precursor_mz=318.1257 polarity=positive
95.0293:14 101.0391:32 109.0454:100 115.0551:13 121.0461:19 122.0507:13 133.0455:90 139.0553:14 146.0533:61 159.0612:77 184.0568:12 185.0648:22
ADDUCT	[M+H]+
FORMULA	C16H16FN3O3
GROUPS	ester, methoxy, benzene ring, morpholine, aryl fluoride
SMILES	COC(=O)c1ccc(N2CCOC(c3ccc(F)cc3)C2)nn1
INSTRUMENT	Bruker timsTOF Pro 2
COLLISION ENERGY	60 eV
CCS	175.8
